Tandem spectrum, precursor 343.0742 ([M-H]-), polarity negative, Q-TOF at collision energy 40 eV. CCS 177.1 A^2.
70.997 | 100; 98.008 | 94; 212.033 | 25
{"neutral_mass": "344.0806", "candidate_formulas": "C15H15F3N2O2S (+2.5 ppm), C14H20ClF3O2S (-2.9 ppm), C25H12O2 (-6.5 ppm), C18H12N6S (-8.5 ppm), C12H17Cl2F3N4 (+9.4 ppm); 109 CHNOPSFCl formulas within 10 ppm", "formula": "C15H15F3N2O2S", "smiles": "c1(C)ncsc1C(=O)NC(COC)c1cccc(C(F)(F)F)c1"}
